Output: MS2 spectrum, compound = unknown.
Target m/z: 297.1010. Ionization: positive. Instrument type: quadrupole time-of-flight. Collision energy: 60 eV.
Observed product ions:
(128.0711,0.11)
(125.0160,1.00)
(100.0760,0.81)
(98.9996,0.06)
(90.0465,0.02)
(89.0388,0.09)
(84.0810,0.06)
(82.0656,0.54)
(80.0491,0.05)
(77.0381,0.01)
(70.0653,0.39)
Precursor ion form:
[M+H]+
Molecular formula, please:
C14H17ClN2O3
Proposed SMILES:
O=C(CN1CCCC1C(=O)O)NCc1cccc(Cl)c1
What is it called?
1-({[(3-chlorophenyl)methyl]carbamoyl}methyl)pyrrolidine-2-carboxylic acid
